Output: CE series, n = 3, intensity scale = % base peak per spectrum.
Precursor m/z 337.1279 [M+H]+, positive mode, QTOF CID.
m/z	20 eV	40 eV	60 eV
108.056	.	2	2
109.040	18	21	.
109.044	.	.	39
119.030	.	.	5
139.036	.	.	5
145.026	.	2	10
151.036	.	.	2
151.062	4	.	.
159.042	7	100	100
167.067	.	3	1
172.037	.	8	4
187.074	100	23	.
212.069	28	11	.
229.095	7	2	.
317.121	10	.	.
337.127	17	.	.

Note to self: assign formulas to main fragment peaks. 187.074 C10H10F3+, 145.026 C7H4F3+, 109.044 C7H6F+, 109.040 C5H5N2O+. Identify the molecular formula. C16H15F3N4O. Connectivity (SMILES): Cc1cc(-c2nc(C(C)(C)c3cccc(C(F)(F)F)c3)no2)n[nH]1. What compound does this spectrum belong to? 5-(5-methyl-1H-pyrazol-3-yl)-3-{2-[3-(trifluoromethyl)phenyl]propan-2-yl}-1,2,4-oxadiazole.
